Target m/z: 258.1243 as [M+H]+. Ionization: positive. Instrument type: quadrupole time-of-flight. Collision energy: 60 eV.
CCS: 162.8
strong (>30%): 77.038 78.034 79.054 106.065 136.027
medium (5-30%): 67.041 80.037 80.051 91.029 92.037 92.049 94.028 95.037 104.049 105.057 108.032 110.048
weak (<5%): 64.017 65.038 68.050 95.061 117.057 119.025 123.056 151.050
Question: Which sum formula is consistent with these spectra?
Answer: C14H15N3O2
Question: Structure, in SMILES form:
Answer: COc1ncccc1NC(=O)c1cccn1C1CC1
